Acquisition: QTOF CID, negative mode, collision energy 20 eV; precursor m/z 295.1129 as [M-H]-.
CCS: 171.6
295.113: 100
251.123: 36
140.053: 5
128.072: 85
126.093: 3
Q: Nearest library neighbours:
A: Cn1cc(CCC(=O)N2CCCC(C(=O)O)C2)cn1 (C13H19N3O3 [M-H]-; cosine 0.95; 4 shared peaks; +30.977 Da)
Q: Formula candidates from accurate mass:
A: C14H17F5O (+0.7 ppm), C9H15F3N6O2 (-2.3 ppm), C14H20N2O3S (+2.4 ppm), C9H18F2N6OS (-9.8 ppm); 33 CHNOPSFCl formulas within 10 ppm
Q: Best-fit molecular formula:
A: C14H20N2O3S
Q: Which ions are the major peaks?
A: 251.123 C13H19N2OS-; 140.053 C7H10NS-; 128.072 C6H10NO2-
Q: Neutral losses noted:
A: CO2 (carbon dioxide) to 251.123
Q: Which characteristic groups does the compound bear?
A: carboxylic acid, amide, piperidine, thiazole
Q: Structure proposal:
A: Cc1nc(CCCC(=O)N2CCCC(C(=O)O)C2)cs1
